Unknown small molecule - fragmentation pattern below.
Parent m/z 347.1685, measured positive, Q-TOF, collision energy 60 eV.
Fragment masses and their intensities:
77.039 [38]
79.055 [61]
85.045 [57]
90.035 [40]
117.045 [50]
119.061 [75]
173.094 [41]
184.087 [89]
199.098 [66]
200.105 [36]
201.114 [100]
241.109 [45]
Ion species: [M+H]+. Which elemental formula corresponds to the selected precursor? C18H21F2N4O+. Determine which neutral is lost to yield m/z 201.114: C7H8F2O. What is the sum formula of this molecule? C18H20F2N4O. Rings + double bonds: 10. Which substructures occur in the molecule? amide, benzene ring. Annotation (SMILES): O=C(CC1CCCC1(F)F)Nc1cccc(-c2nc(C3CC3)n[nH]2)c1. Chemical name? N-[3-(3-cyclopropyl-1H-1,2,4-triazol-5-yl)phenyl]-2-(2,2-difluorocyclopentyl)acetamide.
